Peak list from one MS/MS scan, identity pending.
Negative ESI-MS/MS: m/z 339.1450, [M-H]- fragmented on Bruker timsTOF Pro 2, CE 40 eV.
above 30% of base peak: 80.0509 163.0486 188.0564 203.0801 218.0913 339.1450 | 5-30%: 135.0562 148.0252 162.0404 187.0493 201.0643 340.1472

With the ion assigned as [M-H]-, the free molecule has mass 339.1450 + 1.0073 = 340.1523.
Accurate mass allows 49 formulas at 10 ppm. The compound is C16H19F3N4O (+3.5 ppm, 8 rings plus double bonds).
So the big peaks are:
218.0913 C9H11F3N3-, loss of C7H7NO
203.0801 C9H10F3N2-, loss of C7H8N2O
188.0564 C8H7F3N2-, loss of C8H11N2O
163.0486 C6H6F3N2-, loss of C10H12N2O
162.0404 C6H5F3N2-, loss of C10H13N2O
148.0252 C5H3F3N2-, loss of C11H15N2O
80.0509 C5H6N-, loss of C11H12F3N3O
Structural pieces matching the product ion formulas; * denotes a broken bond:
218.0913 *N1CCCC(c2nc(C(F)(F)F)cn2*)C1
163.0486 *C(*)c1nc(C(F)(F)F)cn1C
162.0404 *C(*)c1nc(C(F)(F)F)cn1C
148.0252 *c1nc(C(F)(F)F)cn1C
Pretty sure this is n1c(C(F)(F)F)cn(C)c1C1CCCN(C(=O)c2cc[nH]c2C)C1 - formula checks out as C16H19F3N4O.
